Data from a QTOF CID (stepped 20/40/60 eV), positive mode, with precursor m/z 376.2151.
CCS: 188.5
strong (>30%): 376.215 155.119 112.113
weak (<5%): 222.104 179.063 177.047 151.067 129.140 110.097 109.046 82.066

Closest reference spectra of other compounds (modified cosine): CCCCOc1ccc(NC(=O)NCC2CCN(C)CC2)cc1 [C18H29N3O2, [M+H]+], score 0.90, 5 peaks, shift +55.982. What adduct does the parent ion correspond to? [M+H]+. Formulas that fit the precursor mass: C19H26FN5O2 (+2.1 ppm), C17H31FN3O3P (-2.4 ppm), C15H31F2NO7 (+2.6 ppm), C16H30ClF4N3 (+3.7 ppm), C14H26F5N5O (+5.5 ppm); 44 CHNOPSFCl formulas within 10 ppm. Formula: C19H26FN5O2. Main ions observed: 155.119 C8H15N2O+, 112.113 C7H14N+. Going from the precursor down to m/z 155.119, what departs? C11H12FN3O. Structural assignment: Cc1cc(-c2noc(C(C)NC(=O)NCC3CCN(C)CC3)n2)ccc1F. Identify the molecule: 3-{1-[3-(4-fluoro-3-methylphenyl)-1,2,4-oxadiazol-5-yl]ethyl}-1-[(1-methylpiperidin-4-yl)methyl]urea.
